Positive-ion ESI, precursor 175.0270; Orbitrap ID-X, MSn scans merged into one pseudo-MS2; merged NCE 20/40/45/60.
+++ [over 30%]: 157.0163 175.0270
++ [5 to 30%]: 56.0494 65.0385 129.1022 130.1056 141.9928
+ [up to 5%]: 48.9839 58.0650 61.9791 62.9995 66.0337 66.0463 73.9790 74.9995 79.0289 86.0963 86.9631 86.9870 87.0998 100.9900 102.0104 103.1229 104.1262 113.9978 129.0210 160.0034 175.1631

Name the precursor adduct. [M+H]+
How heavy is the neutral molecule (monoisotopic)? 174.0196
What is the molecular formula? C6H7ClN2O2
Major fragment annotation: 160.0034 C5H5ClN2O2+; 157.0163 C6H6ClN2O+; 141.9928 C5H3ClN2O+; 113.9978 C4H3ClN2+
Q: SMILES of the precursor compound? CCc1[nH]nc(C(=O)O)c1Cl
